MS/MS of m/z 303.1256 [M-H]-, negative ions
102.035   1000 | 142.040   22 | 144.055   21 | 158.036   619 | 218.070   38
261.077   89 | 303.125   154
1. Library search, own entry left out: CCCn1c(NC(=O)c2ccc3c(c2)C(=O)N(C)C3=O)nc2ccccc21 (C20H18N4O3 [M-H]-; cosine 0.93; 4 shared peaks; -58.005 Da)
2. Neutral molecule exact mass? 304.1324
3. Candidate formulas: C18H16N4O (+1.5 ppm), C8H14F2N10O (+2.8 ppm), C13H22FN2O3P (-7.7 ppm); 35 CHNOPSFCl formulas within 10 ppm
4. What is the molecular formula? C18H16N4O
5. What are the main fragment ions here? 261.077 C15H9N4O-, 218.070 C14H8N3-, 158.036 C8H4N3O-, 102.035 C7H4N-
6. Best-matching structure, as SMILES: CCCn1c(NC(=O)c2ccc(C#N)cc2)nc2ccccc21
7. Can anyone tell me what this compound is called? 4-cyano-N-(1-propyl-1H-1,3-benzodiazol-2-yl)benzamide
8. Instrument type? Bruker timsTOF Pro 2
9. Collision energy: 40 eV
10. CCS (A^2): 175.1
